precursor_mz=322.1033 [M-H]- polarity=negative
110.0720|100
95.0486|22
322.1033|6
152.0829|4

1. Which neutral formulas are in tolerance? C15H18FN3O2S (+0.6 ppm), C10H21F3NO5P (-1.1 ppm), C12H22FN3O2S2 (-9.8 ppm); 54 CHNOPSFCl formulas within 10 ppm
2. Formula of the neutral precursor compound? C15H18FN3O2S
3. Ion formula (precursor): C15H17FN3O2S-
4. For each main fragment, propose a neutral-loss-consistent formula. 152.0829 C7H10N3O-, 110.0720 C5H8N3-
5. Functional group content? amide, methoxy, thioether, benzene ring, pyrazole, aryl fluoride
6. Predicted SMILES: COc1ccc(F)cc1CSCC(=O)Nc1cc(C)nn1C
7. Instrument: Bruker timsTOF Pro 2
8. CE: 20/40/60 eV combined
9. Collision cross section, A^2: 182.6
